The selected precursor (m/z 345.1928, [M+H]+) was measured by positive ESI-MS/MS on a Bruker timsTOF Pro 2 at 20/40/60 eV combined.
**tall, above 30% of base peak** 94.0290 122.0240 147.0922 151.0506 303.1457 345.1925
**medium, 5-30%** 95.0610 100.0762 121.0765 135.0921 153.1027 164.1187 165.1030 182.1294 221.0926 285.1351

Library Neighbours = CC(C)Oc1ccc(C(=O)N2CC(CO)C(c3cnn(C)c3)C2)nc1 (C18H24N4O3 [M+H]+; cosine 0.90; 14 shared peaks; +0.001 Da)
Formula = C18H24N4O3
Fragments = 303.1457 C15H19N4O3+; 151.0506 C7H7N2O2+; 147.0922 C9H11N2+; 122.0240 C6H4NO2+; 94.0290 C5H4NO+
Rdbe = 9
Smiles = CC(C)Oc1cccnc1C(=O)N1CC(CO)C(c2cnn(C)c2)C1
